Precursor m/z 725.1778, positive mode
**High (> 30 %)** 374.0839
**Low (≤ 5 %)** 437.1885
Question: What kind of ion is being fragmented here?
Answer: [2M+Na]+
Question: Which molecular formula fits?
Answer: C17H18FNO4S
Question: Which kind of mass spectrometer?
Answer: Bruker timsTOF Pro 2
Question: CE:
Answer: 60 eV
Question: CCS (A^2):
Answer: 261.8
